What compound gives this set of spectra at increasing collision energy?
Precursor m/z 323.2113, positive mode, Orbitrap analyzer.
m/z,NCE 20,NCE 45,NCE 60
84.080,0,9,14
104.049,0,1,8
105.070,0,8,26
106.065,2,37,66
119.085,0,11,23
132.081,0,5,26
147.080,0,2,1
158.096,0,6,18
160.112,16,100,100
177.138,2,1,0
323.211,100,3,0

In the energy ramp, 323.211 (C21H27N2O+) starts as the base peak and 160.112 (C11H14N+) ends as it.
1. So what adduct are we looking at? [M+H]+
2. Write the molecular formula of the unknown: C21H26N2O
3. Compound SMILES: c1ccccc1N1CCCC1CNC(=O)CCc1ccccc1C
